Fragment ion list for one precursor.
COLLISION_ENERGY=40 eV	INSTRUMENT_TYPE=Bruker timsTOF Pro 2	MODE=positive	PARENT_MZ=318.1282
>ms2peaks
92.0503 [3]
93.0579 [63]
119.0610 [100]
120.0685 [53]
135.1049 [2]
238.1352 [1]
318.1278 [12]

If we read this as [M+H]+, the neutral should be 318.1282 - 1.0073 = 317.1209 Da.
Exam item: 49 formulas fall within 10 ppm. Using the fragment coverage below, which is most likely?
C9H19N9S2 +1.4 ppm, 100%
C14H13F2N7 +2.8 ppm, 100%
C16H19N3O2S +3.5 ppm, 100%
C12H19N3O7 -4.3 ppm, 100%
Coverage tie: C16H19N3O2S and C9H19N9S2. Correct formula C16H19N3O2S, mass error +3.5 ppm, RDBE 9.
Subformula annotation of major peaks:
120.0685 C7H8N2+, loss of C9H12NO2S
119.0610 C7H7N2+, loss of C9H13NO2S
93.0579 C6H7N+, loss of C10H13N2O2S
92.0503 C6H6N+, loss of C10H14N2O2S
Substructure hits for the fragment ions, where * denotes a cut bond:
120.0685 *N1CCc2cnccc21
119.0610 *N1CCc2cnccc21
93.0579 *Cc1cnccc1*
92.0503 *Cc1cnccc1*
Output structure CC(C)(C)c1ccc(S(=O)(=O)N2CCc3cnccc32)cn1, formula C16H19N3O2S.
